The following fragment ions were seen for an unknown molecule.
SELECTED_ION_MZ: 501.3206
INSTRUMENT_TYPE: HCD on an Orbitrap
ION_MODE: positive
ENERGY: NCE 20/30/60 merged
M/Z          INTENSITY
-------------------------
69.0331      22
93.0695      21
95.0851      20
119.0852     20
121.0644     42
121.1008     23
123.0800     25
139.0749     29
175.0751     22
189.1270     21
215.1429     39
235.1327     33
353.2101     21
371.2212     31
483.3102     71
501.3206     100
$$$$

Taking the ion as [M+H-H2O]+, the neutral mass is 501.3206 + 17.0033 = 518.3239 Da.
My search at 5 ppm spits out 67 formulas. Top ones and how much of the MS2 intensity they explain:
C28H48F2O4S -0.5 ppm, 100%
C30H46O7 -0.9 ppm, 100%
C24H47N4O6P +1.1 ppm, 88%
C31H47FO3S +1.7 ppm, 88%
C21H40F2N10O3 -2.7 ppm, 92%
Result: C30H46O7 (-0.9 ppm, RDBE 8). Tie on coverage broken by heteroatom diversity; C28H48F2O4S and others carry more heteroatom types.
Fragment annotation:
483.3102 C30H43O5+, loss of water (H2O)
371.2212 C23H31O4+, loss of C7H14O2
235.1327 C14H19O3+, loss of C16H26O3
215.1429 C15H19O+, loss of C15H26O5
139.0749 C8H11O2+, loss of C22H34O4
123.0800 C8H11O+, loss of C22H34O5
121.1008 C9H13+, loss of C21H32O6
121.0644 C8H9O+, loss of C22H36O5
69.0331 C4H5O+, loss of C26H40O5
Explained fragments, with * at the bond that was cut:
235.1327 *C(=O)C1=C(*)C(O)CC2C1(C)CCC(O)C2(C)C
139.0749 *C(=O)C(C)CC(=O)CC(*)C
Output: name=Ganoderic Acid C2; formula=C30H46O7; smiles=CC(CC(=O)CC(C)C1CC(O)C2(C)C3=C(C(=O)CC12C)C1(C)CCC(O)C(C)(C)C1CC3O)C(=O)O
What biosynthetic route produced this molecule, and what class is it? Terpenoids; Triterpenoids; Lanostane, Tirucallane and Euphane triterpenoids
Reported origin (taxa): Ganoderma lucidum
